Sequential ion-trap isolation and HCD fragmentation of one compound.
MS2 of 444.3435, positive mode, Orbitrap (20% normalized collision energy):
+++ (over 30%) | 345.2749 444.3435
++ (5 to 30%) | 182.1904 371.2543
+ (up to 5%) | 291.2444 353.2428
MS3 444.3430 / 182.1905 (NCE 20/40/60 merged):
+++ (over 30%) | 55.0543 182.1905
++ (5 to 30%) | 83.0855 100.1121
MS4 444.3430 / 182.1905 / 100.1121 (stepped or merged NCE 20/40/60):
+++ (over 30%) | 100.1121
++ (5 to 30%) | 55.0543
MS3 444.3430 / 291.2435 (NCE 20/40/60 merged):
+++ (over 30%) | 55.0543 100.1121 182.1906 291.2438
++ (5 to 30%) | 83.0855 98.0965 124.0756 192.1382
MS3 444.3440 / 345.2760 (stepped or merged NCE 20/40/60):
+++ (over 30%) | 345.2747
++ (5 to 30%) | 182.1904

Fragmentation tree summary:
C23H46N3O5+, minus C11H22N2O5 gives C12H24N+, minus C6H10 gives C6H14N+
C23H46N3O5+, minus C5H15NO4 gives C18H31N2O+
C23H46N3O5+, minus C5H9NO gives C18H37N2O4+
{"adduct": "[M+H]+", "formula": "C23H45N3O5", "smiles": "CC(C)(C)NC(=O)N(CCCCCCN1CC(O)C(O)C(O)C1CO)C1CCCCC1"}
